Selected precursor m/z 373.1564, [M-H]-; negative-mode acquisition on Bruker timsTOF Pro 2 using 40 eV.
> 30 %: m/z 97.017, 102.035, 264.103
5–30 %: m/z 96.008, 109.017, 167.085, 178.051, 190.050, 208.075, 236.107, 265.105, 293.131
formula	C23H22N2O3
groups	amide; lactam; benzene ring; furan
smiles	c1ccc(C(NC(=O)C2CC(=O)N(Cc3ccco3)C2)c2ccccc2)cc1
name	N-(diphenylmethyl)-1-[(furan-2-yl)methyl]-5-oxopyrrolidine-3-carboxamide
